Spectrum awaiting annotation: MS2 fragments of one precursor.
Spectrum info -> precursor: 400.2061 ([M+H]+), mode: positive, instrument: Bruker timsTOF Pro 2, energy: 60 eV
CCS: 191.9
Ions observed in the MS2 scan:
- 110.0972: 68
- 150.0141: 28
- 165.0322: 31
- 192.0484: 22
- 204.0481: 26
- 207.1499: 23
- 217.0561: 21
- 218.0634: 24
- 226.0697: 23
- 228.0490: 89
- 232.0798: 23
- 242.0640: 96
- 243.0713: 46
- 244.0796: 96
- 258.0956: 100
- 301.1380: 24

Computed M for [M+H]+: 400.2061 - 1.0073 = 399.1988
Entry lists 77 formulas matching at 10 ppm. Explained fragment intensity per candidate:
C22H29N3O2S +1.9 ppm, 100%
C14H25N9O5 +2.4 ppm, 96%
C12H27F2N9O2S +2.9 ppm, 90%
C19H27F2N3O4 +4.7 ppm, 96%
C22H29N3O2S is favoured by the fragmentation data (+1.9 ppm; RDBE 10).
Fragment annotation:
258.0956 C15H16NOS+, loss of C7H14N2O
244.0796 C14H14NOS+, loss of C8H16N2O
242.0640 C14H12NOS+, loss of C8H18N2O
228.0490 C13H10NOS+, loss of C9H20N2O
110.0972 C7H12N+, loss of C15H18N2O2S
Possible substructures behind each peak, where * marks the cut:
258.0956 *CCC(CC*)c1nc(-c2ccccc2OC)cs1
We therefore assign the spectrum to COc1ccccc1-c1csc(C2CCN(C3CCN(C(C)C)C3=O)CC2)n1, a compound of formula C22H29N3O2S.
